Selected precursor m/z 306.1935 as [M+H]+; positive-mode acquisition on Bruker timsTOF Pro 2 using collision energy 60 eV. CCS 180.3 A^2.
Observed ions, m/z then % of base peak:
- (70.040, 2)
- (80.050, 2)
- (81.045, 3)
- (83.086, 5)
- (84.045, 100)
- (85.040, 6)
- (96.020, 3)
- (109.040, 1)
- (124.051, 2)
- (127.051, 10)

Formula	C15H23N5O2
Rdbe	7
Smiles	CCn1nncc1C(=O)NC1CC(=O)N(C2CCCCC2)C1
